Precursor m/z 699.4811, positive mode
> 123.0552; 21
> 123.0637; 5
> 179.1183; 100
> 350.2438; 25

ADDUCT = [2M+H]+
FORMULA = C19H31N3O3
SMILES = O=C(c1cnn(CC(C)C)c1CC)N1CCC(C(=O)OC)C1C(C)C
INSTRUMENT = Bruker timsTOF Pro 2
COLLISION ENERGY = 60 eV
CCS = 270.7
